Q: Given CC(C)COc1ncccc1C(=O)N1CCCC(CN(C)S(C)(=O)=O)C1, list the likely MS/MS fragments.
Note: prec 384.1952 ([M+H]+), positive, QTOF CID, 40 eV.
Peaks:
207.1167 100
122.0239 92
209.1133 6
98.0965 5
94.0289 5
178.0870 3
